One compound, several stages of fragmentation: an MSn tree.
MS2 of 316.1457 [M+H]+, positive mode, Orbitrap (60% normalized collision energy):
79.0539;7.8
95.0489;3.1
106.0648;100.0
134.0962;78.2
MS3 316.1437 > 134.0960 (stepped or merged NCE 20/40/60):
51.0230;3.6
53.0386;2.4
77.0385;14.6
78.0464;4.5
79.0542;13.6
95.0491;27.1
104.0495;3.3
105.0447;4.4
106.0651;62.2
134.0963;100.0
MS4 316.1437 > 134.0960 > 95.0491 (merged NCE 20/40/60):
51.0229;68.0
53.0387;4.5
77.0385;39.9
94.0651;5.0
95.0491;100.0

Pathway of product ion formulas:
C17H19FN3O2+ -(C8H7FN2O2)-> C9H12N+
{"formula": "C17H18FN3O2", "smiles": "CCN(CC(=O)Nc1ccc(F)c(C(N)=O)c1)c1ccccc1"}
